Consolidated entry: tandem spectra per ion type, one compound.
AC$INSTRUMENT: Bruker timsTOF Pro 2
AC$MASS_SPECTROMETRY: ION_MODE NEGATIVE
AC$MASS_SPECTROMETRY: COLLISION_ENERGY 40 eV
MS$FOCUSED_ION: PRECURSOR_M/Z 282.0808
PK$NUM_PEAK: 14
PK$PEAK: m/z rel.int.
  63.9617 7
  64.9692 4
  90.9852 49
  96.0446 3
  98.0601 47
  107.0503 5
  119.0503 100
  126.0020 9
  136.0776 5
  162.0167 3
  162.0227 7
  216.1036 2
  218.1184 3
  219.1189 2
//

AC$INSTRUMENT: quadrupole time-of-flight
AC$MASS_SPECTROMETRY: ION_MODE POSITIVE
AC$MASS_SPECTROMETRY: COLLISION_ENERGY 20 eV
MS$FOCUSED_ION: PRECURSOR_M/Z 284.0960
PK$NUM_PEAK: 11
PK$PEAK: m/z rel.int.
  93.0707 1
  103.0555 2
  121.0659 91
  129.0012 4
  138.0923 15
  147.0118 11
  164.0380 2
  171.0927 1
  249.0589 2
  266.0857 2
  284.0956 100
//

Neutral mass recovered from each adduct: 283.0881 from 282.0808 as [M-H]-; 283.0887 from 284.0960 as [M+H]+.
{"formula": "C13H17NO4S", "fragments": "from the [M-H]- precursor, 162.0227 C5H8NO3S-, 119.0503 C8H7O-, 98.0601 C5H8NO-, 90.9852 C2H3O2S-, 63.9617 O2S-", "smiles": "O=C(NCCc1ccccc1O)C1CCS(=O)(=O)C1", "name": "N-[2-(2-hydroxyphenyl)ethyl]-1,1-dioxo-1lambda6-thiolane-3-carboxamide"}
